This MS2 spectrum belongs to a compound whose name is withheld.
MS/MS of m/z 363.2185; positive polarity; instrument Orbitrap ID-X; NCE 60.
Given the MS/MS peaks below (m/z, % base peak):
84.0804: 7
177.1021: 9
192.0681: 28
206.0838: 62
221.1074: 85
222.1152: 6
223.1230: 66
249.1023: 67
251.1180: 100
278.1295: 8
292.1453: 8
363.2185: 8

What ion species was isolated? [M+H]+. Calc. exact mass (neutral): 362.2107. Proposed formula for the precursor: C22H27N4O+. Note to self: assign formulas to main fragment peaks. 251.1180 C16H15N2O+; 249.1023 C16H13N2O+; 221.1074 C15H13N2+. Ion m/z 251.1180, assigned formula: C16H15N2O+. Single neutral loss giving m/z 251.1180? C6H12N2. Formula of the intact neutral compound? C22H26N4O. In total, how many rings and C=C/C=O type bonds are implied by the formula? 12. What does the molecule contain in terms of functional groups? amide, tertiary amine, benzene ring, pyridine, imidazole. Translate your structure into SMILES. CCc1ccc(-c2cn3cc(C(=O)N4CCCN(C)CC4)ccc3n2)cc1. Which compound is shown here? 1-[2-(4-ETHYLPHENYL)IMIDAZO[1,2-A]PYRIDINE-6-CARBONYL]-4-METHYL-1,4-DIAZEPANE.
